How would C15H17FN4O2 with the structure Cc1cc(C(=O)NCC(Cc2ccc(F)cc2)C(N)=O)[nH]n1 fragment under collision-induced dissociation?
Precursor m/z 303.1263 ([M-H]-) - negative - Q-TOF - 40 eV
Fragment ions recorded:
productMz = np.array([95.0336, 106.0419, 124.0519, 136.0522, 166.0687])
intensity = np.array([2, 10, 100, 14, 10])
assignment = ["", "", "C5H6N3O-", "C6H6N3O-", "C9H9FNO-"]
CCS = 173.1
